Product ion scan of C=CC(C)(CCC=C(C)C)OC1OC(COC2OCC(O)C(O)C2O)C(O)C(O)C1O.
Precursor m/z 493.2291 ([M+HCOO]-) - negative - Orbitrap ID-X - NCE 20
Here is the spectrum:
* (44.9980 | 9) = CHO2-
* (71.0137 | 5) = C3H3O2-
* (89.0243 | 4) = C3H5O3-
* (101.0243 | 6) = C4H5O3-
* (149.0454 | 4) = C5H9O5-
* (161.0453 | 27) = C6H9O5-
* (315.1789 | 98)
* (447.2205 | 100)
